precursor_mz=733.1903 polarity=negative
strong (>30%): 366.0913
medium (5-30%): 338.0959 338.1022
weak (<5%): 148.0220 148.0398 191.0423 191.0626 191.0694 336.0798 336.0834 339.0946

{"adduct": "[2M-H]-", "formula": "C19H17N3O3S", "smiles": "O=C1COc2ccc(C(=O)NCCCc3nc4ccccc4s3)cc2N1", "name": "N-[3-(1,3-benzothiazol-2-yl)propyl]-3-oxo-3,4-dihydro-2H-1,4-benzoxazine-6-carboxamide", "instrument": "Bruker timsTOF Pro 2", "collision_energy": "60 eV", "ccs": "258.2"}
